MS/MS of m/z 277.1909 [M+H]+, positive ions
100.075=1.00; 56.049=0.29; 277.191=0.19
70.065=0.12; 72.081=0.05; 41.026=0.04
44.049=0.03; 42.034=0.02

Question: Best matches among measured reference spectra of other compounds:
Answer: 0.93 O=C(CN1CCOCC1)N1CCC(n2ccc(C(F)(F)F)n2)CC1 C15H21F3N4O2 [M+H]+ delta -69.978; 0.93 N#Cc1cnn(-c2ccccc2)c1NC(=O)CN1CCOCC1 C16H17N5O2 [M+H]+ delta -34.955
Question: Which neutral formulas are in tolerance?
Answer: C16H24N2O2 (-0.6 ppm), C9H24N8S (-3.0 ppm), C13H25FN2O3 (-4.7 ppm); 4 CHNOPSFCl formulas within 5 ppm
Question: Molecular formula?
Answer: C16H24N2O2
Question: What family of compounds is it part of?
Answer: Organoheterocyclic compounds > Indoles and derivatives
Question: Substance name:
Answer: Molindone
Question: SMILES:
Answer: CCc1c(C)[nH]c2c1C(=O)C(CN1CCOCC1)CC2
Question: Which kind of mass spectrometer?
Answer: Orbitrap ID-X, MSn scans merged into one pseudo-MS2
Question: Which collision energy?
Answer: merged NCE 20/30/40/60
